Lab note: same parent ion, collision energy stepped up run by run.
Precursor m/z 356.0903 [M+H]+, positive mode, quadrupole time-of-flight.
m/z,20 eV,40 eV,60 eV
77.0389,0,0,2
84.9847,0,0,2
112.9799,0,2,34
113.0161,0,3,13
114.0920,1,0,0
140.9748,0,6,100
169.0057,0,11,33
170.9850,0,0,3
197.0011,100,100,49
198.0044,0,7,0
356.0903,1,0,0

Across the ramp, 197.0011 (C9H6ClO3+) is the base peak at the low end and 140.9748 (C6H2ClO2+) at the high end.
Q: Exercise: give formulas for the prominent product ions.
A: 197.0011 C9H6ClO3+, 169.0057 C8H6ClO2+, 140.9748 C6H2ClO2+, 113.0161 C6H6Cl+, 112.9799 C5H2ClO+
Q: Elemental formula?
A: C16H18ClNO6
Q: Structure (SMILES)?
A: O=C(O)CN(C(=O)c1cc(Cl)c2c(c1)OCCO2)C1CCOCC1
Q: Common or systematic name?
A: 2-[1-(8-chloro-2,3-dihydro-1,4-benzodioxin-6-yl)-N-(oxan-4-yl)formamido]acetic acid
